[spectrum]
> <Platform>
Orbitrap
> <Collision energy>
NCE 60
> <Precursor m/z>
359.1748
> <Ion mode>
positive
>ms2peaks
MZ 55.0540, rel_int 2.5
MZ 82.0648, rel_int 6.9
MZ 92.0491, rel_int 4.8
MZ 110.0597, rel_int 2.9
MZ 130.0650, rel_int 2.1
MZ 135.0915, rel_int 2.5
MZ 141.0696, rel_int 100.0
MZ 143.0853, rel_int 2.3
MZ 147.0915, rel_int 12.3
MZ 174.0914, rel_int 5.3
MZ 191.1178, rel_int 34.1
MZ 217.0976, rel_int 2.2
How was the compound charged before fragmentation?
[M+H]+
Neutral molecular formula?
C23H22N2O2
SMILES:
O=C(Cc1cccc2ccccc12)Nc1cccc(N2CCCCC2=O)c1
